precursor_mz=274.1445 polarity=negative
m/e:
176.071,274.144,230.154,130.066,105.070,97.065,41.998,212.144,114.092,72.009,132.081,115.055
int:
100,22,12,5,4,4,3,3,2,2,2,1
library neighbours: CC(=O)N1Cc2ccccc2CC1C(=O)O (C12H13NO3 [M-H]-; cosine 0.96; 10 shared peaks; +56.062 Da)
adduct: [M-H]-
neutral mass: 275.1521
formula: C16H21NO3
fragments: 230.154 C15H20NO-; 176.071 C10H10NO2-; 130.066 C9H8N-; 105.070 C8H9-; 97.065 C6H9O-
rdbe: 7
smiles: CC(C)(C)CC(=O)N1Cc2ccccc2CC1C(=O)O
instrument: Orbitrap ID-X
collision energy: stepped or merged NCE 20/30/60
